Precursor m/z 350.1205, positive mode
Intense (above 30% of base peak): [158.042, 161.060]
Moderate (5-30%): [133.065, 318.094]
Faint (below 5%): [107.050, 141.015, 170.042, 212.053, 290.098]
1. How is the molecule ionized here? [M+H]+
2. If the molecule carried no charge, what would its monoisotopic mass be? 349.1126
3. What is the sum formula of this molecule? C18H17F2NO4
4. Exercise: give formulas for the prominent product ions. 318.094 C17H14F2NO3+, 161.060 C10H9O2+, 158.042 C7H6F2NO+
5. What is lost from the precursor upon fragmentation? CH4O (methanol) to 318.094
6. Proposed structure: COC(=O)C(CNC(=O)c1c(F)cccc1F)Cc1ccc(O)cc1
7. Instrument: Bruker timsTOF Pro 2
8. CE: 20 eV
9. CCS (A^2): 171.1
